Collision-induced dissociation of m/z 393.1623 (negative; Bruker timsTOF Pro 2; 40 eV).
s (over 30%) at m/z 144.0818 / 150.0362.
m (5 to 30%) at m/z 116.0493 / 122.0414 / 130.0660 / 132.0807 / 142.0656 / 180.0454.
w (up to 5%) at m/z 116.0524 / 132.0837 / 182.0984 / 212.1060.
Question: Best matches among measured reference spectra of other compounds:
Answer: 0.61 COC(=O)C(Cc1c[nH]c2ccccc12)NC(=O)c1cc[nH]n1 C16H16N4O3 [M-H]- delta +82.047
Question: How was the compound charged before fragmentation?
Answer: [M-H]-
Question: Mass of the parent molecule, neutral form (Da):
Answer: 394.1693
Question: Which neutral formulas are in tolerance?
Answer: C24H27O3P (-0.5 ppm), C23H23FN2O3 (+0.8 ppm), C18H23F5N2O2 (+4.1 ppm); 112 CHNOPSFCl formulas within 10 ppm
Question: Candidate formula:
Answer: C23H23FN2O3
Question: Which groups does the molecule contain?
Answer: amide; alcohol; aniline nitrogen; benzene ring; furan; aryl fluoride
Question: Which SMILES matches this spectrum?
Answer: o1ccc(CN2c3ccccc3CC2C)c1C(=O)NCc1ccc(F)c(CO)c1
